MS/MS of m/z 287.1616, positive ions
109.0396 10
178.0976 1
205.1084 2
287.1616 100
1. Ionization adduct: [M+H]+
2. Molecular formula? C14H18N6O
3. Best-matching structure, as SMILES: Cc1nccc(N2CCN(C(=O)c3cncn3C)CC2)n1
4. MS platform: Orbitrap ID-X
5. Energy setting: NCE 20%
